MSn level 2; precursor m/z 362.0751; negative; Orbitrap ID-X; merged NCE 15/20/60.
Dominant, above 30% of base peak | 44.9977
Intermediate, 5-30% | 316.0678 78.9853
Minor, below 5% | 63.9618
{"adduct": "[M+HCOO]-", "formula": "C13H19NO4S2", "rdbe": "5", "smiles": "Cc1cccc(CS(=O)(=O)N2CCC(S(C)(=O)=O)C2)c1"}
